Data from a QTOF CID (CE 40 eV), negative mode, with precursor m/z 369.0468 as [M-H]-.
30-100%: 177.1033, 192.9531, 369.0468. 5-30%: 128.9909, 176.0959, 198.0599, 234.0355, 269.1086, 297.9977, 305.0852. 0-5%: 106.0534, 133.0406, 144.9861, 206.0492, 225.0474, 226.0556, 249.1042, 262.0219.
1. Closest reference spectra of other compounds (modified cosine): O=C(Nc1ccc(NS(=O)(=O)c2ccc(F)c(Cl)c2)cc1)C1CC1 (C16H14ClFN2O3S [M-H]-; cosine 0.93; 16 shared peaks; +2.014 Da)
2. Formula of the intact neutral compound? C16H16ClFN2O3S
3. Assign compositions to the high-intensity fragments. 226.0556 C10H12NO3S-; 192.9531 C6H3ClFO2S-; 177.1033 C10H13N2O-; 176.0959 C10H12N2O-; 128.9909 C6H3ClF-
4. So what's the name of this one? N-[4-(3-chloro-4-fluorobenzenesulfonamido)phenyl]-2-methylpropanamide
5. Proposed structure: CC(C)C(=O)Nc1ccc(NS(=O)(=O)c2ccc(F)c(Cl)c2)cc1
